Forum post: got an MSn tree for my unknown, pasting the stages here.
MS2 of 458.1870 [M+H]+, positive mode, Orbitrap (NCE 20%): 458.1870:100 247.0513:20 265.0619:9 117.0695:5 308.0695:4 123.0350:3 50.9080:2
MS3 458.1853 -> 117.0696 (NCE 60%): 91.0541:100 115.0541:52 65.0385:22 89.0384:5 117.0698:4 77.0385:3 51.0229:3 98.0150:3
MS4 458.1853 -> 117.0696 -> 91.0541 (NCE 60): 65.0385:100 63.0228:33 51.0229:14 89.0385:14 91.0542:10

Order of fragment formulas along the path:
C27H25FN3O3+ -(C18H16FN3O3)-> C9H9+ -(C2H2)-> C7H7+
formula: C27H24FN3O3
smiles: COc1cc(=O)n(-c2ccc(F)cc2)nc1C(=O)NCCC(c1ccccc1)c1ccccc1
